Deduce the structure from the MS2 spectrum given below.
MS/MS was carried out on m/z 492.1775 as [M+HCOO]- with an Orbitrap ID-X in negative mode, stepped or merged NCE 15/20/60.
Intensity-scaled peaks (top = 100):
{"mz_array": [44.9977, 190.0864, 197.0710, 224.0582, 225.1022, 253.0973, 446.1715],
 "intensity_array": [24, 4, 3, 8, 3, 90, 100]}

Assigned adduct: [M+HCOO]-. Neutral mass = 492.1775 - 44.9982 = 447.1793 Da.
88 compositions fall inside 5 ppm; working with C25H25N3O5 (-0.3 ppm; RDBE 15).
Going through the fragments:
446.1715 C25H24N3O5-, loss of formic acid from the adduct (CH2O2)
253.0973 C15H13N2O2-, loss of C11H13NO5
Our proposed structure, CCN1C(=O)c2cc(NC(=O)NCc3ccc(OC)c(OC)c3)ccc2Oc2ccccc21, matches the formula C25H25N3O5.
